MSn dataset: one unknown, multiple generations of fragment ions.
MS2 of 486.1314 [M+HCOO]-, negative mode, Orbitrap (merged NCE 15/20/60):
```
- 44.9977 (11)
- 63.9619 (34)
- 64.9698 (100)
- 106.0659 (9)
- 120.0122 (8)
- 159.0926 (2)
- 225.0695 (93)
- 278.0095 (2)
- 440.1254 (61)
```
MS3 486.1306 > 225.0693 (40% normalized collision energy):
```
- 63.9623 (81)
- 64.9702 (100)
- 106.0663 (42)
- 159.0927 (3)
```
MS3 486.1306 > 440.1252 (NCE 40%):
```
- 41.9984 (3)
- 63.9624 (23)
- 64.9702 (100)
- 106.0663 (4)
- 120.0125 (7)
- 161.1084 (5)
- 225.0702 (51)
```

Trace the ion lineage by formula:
C21H23F3N3O5S- -(CH2O2)-> C20H21F3N3O3S-
- Formula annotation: C20H22F3N3O3S
- SMILES: O=C(NCCS(=O)(=O)N1CCN(c2ccccc2)CC1)c1ccccc1C(F)(F)F
